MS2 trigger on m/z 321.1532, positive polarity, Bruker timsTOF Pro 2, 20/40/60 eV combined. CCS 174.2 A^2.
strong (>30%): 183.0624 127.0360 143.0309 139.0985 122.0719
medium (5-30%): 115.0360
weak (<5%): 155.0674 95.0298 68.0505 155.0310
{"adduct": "[M+H]+", "neutral_mass": "320.1449", "formula": "C16H18F2N4O", "rdbe": "9", "groups": "secondary amine, benzene ring, aryl fluoride", "smiles": "c1(F)cc(F)cc2c1C(NCc1nc(C3CC3)n[nH]1)CCCO2"}
